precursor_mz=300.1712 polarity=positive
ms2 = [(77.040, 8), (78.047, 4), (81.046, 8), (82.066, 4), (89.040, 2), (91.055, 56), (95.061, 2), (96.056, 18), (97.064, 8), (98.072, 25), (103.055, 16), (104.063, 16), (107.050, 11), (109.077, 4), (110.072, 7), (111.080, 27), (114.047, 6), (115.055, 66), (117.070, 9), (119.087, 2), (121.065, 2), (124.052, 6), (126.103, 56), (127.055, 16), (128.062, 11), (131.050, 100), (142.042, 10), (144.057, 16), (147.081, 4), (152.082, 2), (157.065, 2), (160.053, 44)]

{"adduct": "[M+H]+", "formula": "C17H21N3O2", "diagnostic_ions": "91.055 = benzyl/tropylium", "rdbe": "9", "name": "rac-(1R,2R)-N-(3-ethyl-1-methyl-1H-pyrazol-5-yl)-2-(2-methoxyphenyl)cyclopropane-1-carboxamide", "smiles": "CCc1cc(NC(=O)C2CC2c2ccccc2OC)n(C)n1", "instrument": "Bruker timsTOF Pro 2", "collision_energy": "60 eV", "ccs": "177.4"}
